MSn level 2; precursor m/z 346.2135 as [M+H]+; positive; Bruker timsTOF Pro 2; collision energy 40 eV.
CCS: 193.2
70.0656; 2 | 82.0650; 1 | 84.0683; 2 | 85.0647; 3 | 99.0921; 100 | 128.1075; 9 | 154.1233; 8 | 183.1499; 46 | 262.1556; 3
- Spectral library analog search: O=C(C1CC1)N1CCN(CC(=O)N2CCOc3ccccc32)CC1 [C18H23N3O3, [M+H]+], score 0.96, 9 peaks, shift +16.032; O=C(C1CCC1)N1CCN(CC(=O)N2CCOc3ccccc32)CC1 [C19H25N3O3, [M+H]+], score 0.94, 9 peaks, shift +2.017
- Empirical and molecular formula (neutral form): C19H27N3O3
- What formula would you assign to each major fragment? 183.1499 C10H19N2O+; 154.1233 C9H16NO+; 128.1075 C7H14NO+; 99.0921 C5H11N2+
- Predicted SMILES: CCCCC(=O)N1CCN(CC(=O)N2CCOc3ccccc32)CC1
- Which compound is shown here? 1-{4-[2-(3,4-dihydro-2H-1,4-benzoxazin-4-yl)-2-oxoethyl]piperazin-1-yl}pentan-1-one
